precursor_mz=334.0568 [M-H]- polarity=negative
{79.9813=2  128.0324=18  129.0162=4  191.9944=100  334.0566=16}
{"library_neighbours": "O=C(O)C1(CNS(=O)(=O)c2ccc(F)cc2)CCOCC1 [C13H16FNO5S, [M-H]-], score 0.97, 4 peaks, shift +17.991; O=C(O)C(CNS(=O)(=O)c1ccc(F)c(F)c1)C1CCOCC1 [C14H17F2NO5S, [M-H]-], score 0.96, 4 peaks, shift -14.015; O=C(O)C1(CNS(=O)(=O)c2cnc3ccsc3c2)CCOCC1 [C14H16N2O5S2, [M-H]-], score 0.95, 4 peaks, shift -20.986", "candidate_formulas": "C10H18N5O2PS2 (+0.4 ppm), C13H15F2NO5S (+0.5 ppm), C10H20Cl2FN3O2S (+1.0 ppm), C17H15F2NS2 (+8.0 ppm), C8H13ClF3N5O4 (+9.7 ppm); 84 CHNOPSFCl formulas within 10 ppm", "formula": "C13H15F2NO5S", "groups": "carboxylic acid, sulfonamide, benzene ring, aryl fluoride", "smiles": "O=C(O)CC1(NS(=O)(=O)c2ccc(F)c(F)c2)CCOCC1", "instrument": "Bruker timsTOF Pro 2", "collision_energy": "20/40/60 eV combined", "ccs": "165.4"}
